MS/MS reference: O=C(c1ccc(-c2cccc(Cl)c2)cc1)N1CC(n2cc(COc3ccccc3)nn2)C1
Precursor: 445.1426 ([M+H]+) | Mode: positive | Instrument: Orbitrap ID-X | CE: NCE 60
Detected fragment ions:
| 215.0256 | 100 |;
| 152.0615 | 69 |;
| 187.0305 | 5 |;
| 205.0412 | 3 |
